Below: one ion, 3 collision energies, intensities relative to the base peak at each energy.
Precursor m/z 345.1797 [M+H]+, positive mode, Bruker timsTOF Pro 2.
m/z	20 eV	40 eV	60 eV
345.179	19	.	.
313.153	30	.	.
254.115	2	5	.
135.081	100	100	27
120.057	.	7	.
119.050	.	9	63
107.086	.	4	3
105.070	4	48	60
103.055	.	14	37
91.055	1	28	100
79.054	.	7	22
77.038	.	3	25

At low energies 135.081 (C9H11O+) dominates the spectrum; 91.055 (C7H7+) does so at high energies.
What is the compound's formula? C17H23F3N2O2
Identify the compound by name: N-(1-{[4-(methoxymethyl)phenyl]methyl}-6-(trifluoromethyl)piperidin-3-yl)acetamide
Identify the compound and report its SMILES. COCc1ccc(CN2CC(NC(C)=O)CCC2C(F)(F)F)cc1
